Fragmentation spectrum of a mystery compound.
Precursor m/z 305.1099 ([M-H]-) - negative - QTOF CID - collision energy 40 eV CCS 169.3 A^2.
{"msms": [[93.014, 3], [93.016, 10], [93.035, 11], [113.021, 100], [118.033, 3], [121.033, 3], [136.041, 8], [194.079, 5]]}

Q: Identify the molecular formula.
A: C16H16F2N2O2
Q: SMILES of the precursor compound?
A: CN1CCC(NC(=O)c2ccoc2)C1c1ccc(F)c(F)c1
Q: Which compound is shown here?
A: N-[2-(3,4-difluorophenyl)-1-methylpyrrolidin-3-yl]furan-3-carboxamide
